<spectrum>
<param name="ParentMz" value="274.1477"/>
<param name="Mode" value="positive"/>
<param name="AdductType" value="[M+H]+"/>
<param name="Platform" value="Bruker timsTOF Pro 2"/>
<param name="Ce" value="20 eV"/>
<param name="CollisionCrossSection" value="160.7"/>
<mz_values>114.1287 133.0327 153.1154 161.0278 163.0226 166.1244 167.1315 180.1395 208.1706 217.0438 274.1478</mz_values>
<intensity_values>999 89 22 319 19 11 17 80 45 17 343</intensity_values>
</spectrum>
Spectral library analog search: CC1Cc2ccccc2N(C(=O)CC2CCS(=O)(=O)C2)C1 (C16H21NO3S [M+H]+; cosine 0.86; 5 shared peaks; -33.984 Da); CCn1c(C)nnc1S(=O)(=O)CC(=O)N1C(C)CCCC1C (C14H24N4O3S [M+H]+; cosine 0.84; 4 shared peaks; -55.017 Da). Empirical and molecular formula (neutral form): C13H23NO3S. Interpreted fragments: 208.1706 C13H22NO+, 180.1395 C11H18NO+, 161.0278 C6H9O3S+, 133.0327 C5H9O2S+, 114.1287 C7H16N+. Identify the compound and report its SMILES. CC(C)CN(C(=O)CC1CCS(=O)(=O)C1)C1CC1.
